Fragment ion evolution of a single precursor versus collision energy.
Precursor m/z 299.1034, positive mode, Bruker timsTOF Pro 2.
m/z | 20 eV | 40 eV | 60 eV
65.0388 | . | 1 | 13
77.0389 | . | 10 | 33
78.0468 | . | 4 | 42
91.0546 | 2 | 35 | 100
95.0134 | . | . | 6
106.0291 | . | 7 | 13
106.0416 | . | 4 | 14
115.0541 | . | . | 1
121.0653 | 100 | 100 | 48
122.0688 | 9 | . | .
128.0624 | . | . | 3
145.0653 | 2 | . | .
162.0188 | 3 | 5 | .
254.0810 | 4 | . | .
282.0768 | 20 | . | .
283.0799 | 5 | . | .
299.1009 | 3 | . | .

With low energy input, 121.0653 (C8H9O+) is the prominent product ion; with high energy input, 91.0546 (C7H7+) is.
adduct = [M+H]+
formula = C16H14N2O4
smiles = COc1cccc(CNC(=O)c2ncoc2-c2ccco2)c1
name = 5-(furan-2-yl)-N-[(3-methoxyphenyl)methyl]-1,3-oxazole-4-carboxamide
